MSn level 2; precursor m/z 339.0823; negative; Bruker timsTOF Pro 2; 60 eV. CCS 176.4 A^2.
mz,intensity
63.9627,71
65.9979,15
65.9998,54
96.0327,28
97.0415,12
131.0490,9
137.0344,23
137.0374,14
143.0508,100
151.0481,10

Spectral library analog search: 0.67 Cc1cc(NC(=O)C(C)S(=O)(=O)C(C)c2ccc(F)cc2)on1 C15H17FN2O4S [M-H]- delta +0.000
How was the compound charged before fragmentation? [M-H]-
Formulas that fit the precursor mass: C15H17FN2O4S (+0.8 ppm), C13H19F2O6P (+2.5 ppm), C16H18FO5P (+5.8 ppm), C7H16ClF3N6O4 (+6.5 ppm), C12H21FN2O4S2 (-9.1 ppm); 95 CHNOPSFCl formulas within 10 ppm
Formula: C15H17FN2O4S
Resolved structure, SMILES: Cc1cc(NC(=O)C(C)S(=O)(=O)C(C)c2ccccc2F)on1
